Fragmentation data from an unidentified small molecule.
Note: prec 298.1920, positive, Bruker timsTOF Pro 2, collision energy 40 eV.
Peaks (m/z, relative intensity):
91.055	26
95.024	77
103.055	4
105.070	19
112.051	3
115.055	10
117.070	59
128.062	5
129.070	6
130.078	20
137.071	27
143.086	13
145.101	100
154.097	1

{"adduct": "[M+H]+", "neutral_mass": "297.1841", "precursor_ion": "C18H24N3O+", "formula": "C18H23N3O", "smiles": "CC(C)n1cc(C(=O)NCC2CCCc3ccccc32)cn1"}
